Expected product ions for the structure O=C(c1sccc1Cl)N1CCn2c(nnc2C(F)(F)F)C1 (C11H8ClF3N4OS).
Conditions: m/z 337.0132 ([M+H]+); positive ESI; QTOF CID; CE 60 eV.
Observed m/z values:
144.952 100
116.957 17
72.985 11
81.988 8
